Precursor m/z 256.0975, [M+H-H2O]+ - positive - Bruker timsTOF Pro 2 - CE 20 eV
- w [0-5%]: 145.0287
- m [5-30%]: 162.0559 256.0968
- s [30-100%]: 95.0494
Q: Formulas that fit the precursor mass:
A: C15H15NO4 (+2.5 ppm), C9H16N5O3P (+6.3 ppm), C16H16FNS (+7.5 ppm), C8H12FN7O3 (+8.1 ppm); 25 CHNOPSFCl formulas within 10 ppm
Q: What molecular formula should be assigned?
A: C15H15NO4
Q: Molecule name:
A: (1R,2S)-2-(1-benzofuran-2-amido)cyclopentane-1-carboxylic acid
Q: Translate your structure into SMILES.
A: C1CCC(NC(=O)c2cc3ccccc3o2)C1C(=O)O
